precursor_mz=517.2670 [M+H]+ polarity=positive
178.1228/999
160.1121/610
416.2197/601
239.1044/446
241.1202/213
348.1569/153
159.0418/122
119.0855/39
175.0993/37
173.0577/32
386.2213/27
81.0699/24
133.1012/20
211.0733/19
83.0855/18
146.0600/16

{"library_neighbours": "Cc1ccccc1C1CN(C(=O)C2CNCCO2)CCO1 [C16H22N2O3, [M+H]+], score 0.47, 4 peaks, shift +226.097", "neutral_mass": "516.2600", "formula": "C29H35F3N2O3", "fragments": "416.2197 C25H29F3NO+, 241.1202 C14H16F3+, 239.1044 C14H14F3+, 178.1228 C11H16NO+, 160.1121 C11H14N+", "smiles": "CCc1cc(C(C)=NOCc2ccc(C3CCCCC3)c(C(F)(F)F)c2)ccc1CN1CC(C(=O)O)C1", "name": "Siponimod", "instrument": "Orbitrap ID-X", "collision_energy": "NCE 30"}
